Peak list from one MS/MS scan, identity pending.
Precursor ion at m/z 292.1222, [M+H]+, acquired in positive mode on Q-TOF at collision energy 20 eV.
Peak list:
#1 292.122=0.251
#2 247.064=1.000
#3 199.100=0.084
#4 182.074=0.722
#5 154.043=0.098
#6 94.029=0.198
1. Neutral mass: 291.1138
2. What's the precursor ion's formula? C15H19ClN3O+
3. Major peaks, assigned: 247.064 C13H12ClN2O+; 199.100 C10H16ClN2+; 182.074 C10H13ClN+; 154.043 C8H9ClN+; 94.029 C5H4NO+
4. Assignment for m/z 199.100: C10H16ClN2+
5. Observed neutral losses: C2H7N (dimethylamine or ethylamine) to 247.064
6. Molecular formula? C15H18ClN3O
7. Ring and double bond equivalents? 8
8. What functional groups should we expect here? amide, tertiary amine, benzene ring, aryl chloride
9. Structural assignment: CN(C)CC(NC(=O)c1ccc[nH]1)c1ccc(Cl)cc1
